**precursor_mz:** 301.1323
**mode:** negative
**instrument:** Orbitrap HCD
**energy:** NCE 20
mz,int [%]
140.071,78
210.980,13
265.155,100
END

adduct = [M+Cl]-
candidate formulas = C12H24F2N2S (+0.3 ppm), C14H22N2O3 (-0.5 ppm), C9H23ClN6O (+2.7 ppm), C8H23N6O2P (+3.3 ppm), C11H23FN2O4 (-4.8 ppm); 6 CHNOPSFCl formulas within 5 ppm
formula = C14H22N2O3
rdbe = 5
